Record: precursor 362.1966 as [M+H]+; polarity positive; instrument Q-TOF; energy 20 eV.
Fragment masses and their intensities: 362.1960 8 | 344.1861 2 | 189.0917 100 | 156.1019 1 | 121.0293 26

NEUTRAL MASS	361.1889
PRECURSOR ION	C20H28NO5+
FRAGMENTS	189.0917 C12H13O2+, 121.0293 C7H5O2+
FORMULA	C20H27NO5
RDBE	8
GROUPS	carboxylic acid, amide, benzene ring
SMILES	O=C(O)CCN(C(=O)c1ccc(OC2CCCC2)cc1)C1CCOCC1
